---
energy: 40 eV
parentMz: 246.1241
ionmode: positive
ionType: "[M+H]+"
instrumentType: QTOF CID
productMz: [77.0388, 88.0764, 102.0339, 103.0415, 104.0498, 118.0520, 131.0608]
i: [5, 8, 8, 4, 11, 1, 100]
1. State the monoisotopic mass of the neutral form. 245.1164
2. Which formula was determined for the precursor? C13H16N3O2+
3. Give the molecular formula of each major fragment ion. 131.0608 C8H7N2+, 104.0498 C7H6N+, 88.0764 C4H10NO+
4. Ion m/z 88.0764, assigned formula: C4H10NO+
5. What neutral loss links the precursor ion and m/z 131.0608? C5H9NO2
6. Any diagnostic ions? 77.0388 = phenyl
7. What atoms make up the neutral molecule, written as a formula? C13H15N3O2
8. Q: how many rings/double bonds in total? 8
9. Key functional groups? amide, aniline nitrogen, nitrile, benzene ring, morpholine
10. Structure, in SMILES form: N#Cc1ccc(NCC(=O)N2CCOCC2)cc1
